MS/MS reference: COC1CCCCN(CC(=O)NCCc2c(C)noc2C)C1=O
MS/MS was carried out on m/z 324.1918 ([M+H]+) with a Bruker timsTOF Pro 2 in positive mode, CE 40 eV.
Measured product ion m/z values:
(184.099,3%)
(156.103,20%)
(128.108,100%)
(111.080,4%)
(98.097,36%)
(96.082,24%)
Ion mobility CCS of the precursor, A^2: 165.0
